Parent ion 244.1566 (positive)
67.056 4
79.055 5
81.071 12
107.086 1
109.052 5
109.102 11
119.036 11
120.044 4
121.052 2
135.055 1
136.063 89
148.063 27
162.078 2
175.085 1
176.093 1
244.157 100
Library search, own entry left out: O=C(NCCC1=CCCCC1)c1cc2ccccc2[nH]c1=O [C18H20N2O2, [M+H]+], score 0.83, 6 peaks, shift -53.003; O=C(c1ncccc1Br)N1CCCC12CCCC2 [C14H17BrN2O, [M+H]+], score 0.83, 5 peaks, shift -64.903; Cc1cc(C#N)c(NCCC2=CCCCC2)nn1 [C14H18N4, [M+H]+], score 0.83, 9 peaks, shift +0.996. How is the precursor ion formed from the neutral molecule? [M+H]+. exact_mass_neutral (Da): 243.1484. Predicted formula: C13H17N5. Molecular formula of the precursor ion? C13H18N5+. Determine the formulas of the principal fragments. 148.063 C6H6N5+; 136.063 C5H6N5+; 120.044 C5H4N4+; 119.036 C5H3N4+; 109.102 C8H13+; 81.071 C6H9+; 79.055 C6H7+; 67.056 C5H7+. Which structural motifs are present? piperidine; pyrazole; pyrimidine. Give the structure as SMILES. c1nc(N2CCCC3CCCC32)c2cn[nH]c2n1. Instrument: Bruker timsTOF Pro 2. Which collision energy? 40 eV. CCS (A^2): 156.3.
